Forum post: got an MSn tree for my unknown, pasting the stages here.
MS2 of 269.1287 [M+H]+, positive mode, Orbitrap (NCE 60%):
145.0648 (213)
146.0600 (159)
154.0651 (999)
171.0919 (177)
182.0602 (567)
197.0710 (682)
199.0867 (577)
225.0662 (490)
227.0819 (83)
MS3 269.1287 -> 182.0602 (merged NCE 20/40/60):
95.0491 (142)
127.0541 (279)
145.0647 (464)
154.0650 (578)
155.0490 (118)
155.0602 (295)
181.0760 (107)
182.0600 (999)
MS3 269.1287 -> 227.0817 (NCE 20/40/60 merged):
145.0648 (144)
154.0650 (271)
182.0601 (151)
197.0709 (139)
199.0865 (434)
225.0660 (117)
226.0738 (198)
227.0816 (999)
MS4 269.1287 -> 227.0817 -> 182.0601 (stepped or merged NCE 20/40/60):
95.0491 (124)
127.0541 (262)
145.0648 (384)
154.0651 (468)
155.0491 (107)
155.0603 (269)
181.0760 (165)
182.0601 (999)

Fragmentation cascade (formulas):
C16H17N2O2+ -(C4H9NO)-> C12H8NO+
C16H17N2O2+ -(C3H6)-> C13H11N2O2+ -(CH3NO)-> C12H8NO+
- Based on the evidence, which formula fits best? C16H16N2O2
- Exam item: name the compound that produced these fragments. 5-[2-(propan-2-yloxy)phenyl]-1H,2H,3H-pyrrolo[2,3-b]pyridin-2-one
- SMILES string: c1(OC(C)C)ccccc1-c1cnc2c(c1)CC(=O)N2
